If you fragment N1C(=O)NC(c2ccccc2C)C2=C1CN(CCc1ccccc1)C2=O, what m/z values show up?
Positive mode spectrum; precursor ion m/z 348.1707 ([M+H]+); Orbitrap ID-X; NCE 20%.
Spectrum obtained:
{"peakList": [[105.0695,5],[239.1060,4],[256.1081,100],[305.1649,6],[348.1704,67]]}
